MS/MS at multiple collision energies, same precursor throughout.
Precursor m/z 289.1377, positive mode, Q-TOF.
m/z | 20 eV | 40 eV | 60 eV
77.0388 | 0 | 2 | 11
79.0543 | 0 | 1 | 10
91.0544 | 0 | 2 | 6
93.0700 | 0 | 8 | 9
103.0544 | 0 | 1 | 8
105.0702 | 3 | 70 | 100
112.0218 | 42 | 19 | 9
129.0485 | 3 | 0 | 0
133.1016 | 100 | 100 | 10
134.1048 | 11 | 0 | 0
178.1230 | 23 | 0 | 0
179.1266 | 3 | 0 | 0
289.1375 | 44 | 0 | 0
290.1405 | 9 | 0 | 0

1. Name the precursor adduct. [M+H]+
2. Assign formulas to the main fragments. 178.1230 C11H16NO+, 133.1016 C10H13+, 112.0218 C5H6NS+, 77.0388 C6H5+
3. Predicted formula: C16H20N2OS
4. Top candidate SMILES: Cc1ccc(C(C)(C)C(=O)NCCc2nccs2)cc1
5. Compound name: 2-methyl-2-(4-methylphenyl)-N-[2-(1,3-thiazol-2-yl)ethyl]propanamide
